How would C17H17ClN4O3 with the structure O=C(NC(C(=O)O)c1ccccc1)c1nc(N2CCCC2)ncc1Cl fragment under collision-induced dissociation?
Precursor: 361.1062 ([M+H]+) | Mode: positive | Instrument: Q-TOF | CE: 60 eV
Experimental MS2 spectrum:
Small peaks [below 5%]: 87.9957, 100.9908, 147.0798
Mid-size peaks [5-30%]: 77.0396, 79.0555, 85.9804, 107.0499, 112.9910, 128.0019, 153.0224
Big peaks [above 30% of base peak]: 140.0018, 182.0490
Collision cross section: 186.2
